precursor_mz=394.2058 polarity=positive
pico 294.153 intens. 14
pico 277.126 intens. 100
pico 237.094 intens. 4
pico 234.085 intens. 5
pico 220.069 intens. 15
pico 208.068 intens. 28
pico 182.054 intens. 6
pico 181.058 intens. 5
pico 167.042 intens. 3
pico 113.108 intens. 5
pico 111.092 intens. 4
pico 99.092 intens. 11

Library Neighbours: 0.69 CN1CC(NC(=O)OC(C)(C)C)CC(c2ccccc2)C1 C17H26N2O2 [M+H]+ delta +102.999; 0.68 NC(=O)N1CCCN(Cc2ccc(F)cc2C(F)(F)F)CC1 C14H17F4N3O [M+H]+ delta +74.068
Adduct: [M+H]+
Candidate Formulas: C18H32FNO5S (0.0 ppm), C23H33Cl2N (-1.2 ppm), C19H25F2N5O2 (+2.3 ppm), C19H33F2NOS2 (+3.5 ppm), C12H30F3N7S2 (+7.4 ppm); 65 CHNOPSFCl formulas within 10 ppm
Formula: C19H25F2N5O2
Smiles: CN1CCN(c2ncnc3cc(F)c(F)cc23)C(CNC(=O)OC(C)(C)C)C1
Instrument: Bruker timsTOF Pro 2
Collision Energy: 40 eV
Ccs: 195.9
